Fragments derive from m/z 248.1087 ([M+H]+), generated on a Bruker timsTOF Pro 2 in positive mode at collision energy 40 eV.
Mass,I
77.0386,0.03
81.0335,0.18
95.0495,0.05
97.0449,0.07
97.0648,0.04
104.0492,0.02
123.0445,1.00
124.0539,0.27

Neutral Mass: 247.1009
Fragments: 124.0539 C7H7FN+, 123.0445 C7H7O2+, 81.0335 C5H5O+
Formula: C14H14FNO2
Rdbe: 8
Groups: amide, benzene ring, furan, aryl fluoride
Smiles: Cc1ccc(NC(=O)c2cc(C)oc2C)c(F)c1
